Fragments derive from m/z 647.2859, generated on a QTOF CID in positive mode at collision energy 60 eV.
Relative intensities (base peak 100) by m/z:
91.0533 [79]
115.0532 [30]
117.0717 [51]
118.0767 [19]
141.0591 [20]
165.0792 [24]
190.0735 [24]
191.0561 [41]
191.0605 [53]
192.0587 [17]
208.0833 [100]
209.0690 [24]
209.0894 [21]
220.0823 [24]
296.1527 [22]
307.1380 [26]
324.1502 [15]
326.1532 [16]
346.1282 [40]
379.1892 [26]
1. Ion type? [2M+H]+
2. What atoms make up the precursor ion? C34H35N10O4+
3. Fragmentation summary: 296.1527 C16H18N5O+, 220.0823 C9H10N5O2+, 208.0833 C8H10N5O2+, 191.0561 C8H7N4O2+, 190.0735 C8H8N5O+, 117.0717 C9H9+, 115.0532 C9H7+, 91.0533 C7H7+
4. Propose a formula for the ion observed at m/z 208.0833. C8H10N5O2+
5. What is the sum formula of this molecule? C17H17N5O2
6. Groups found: amide, alcohol, benzene ring, pyrimidine
7. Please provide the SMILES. O=C(NC1CC1c1ccccc1)c1nc2ncc(CCO)cn2n1
